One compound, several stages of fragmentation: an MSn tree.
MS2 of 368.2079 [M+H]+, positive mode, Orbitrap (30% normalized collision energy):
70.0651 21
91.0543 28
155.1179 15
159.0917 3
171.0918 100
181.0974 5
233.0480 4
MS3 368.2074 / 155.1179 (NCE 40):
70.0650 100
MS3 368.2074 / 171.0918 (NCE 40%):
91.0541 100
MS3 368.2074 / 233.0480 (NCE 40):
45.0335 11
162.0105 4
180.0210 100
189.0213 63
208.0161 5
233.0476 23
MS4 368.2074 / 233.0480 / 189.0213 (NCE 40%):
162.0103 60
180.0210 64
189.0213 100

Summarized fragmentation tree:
C20H26N5O2+, minus C12H11N3O gives C8H15N2O+
C20H26N5O2+, minus C9H15N3O2 gives C11H11N2+
Q: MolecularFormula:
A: C20H25N5O2
Q: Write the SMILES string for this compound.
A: O=C(NC1CC1)C1CCCN1C(=O)NCc1cnn(Cc2ccccc2)c1
Q: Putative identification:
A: N1-[(1-benzyl-1H-pyrazol-4-yl)methyl]-N2-cyclopropylpyrrolidine-1,2-dicarboxamide
